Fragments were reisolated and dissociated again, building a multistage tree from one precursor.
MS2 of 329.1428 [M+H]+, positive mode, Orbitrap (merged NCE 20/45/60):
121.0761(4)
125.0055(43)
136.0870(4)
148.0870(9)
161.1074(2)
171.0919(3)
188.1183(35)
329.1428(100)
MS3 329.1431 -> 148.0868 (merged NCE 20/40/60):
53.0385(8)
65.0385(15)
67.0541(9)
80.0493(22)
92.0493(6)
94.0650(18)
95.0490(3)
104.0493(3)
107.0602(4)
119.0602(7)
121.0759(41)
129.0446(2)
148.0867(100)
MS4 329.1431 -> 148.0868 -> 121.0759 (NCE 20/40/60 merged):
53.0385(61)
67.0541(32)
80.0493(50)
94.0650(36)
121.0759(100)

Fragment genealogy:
C17H21N4OS+ -(C9H11NOS)-> C8H10N3+ -(CHN)-> C7H9N2+
{"formula": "C17H20N4OS", "name": "N-(1-{5H,6H,7H-CYCLOPENTA[D]PYRIMIDIN-4-YL}PYRROLIDIN-3-YL)-5-METHYLTHIOPHENE-2-CARBOXAMIDE", "smiles": "N1(c2ncnc3c2CCC3)CCC(NC(=O)c2ccc(C)s2)C1"}
